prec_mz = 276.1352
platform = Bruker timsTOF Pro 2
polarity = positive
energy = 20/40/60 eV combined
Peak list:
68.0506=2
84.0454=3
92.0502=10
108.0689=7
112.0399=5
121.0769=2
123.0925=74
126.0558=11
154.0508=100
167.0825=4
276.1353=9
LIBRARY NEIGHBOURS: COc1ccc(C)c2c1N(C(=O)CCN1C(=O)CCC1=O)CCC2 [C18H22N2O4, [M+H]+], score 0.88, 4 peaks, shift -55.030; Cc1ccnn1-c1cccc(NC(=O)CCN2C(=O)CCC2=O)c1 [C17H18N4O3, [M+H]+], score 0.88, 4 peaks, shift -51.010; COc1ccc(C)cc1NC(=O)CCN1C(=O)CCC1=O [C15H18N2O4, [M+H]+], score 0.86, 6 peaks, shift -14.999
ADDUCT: [M+H]+
FORMULA: C14H17N3O3
RDBE: 8
NAME: 3-(2,5-dioxopyrrolidin-1-yl)-N-methyl-N-(3-methylpyridin-2-yl)propanamide
SMILES: Cc1cccnc1N(C)C(=O)CCN1C(=O)CCC1=O
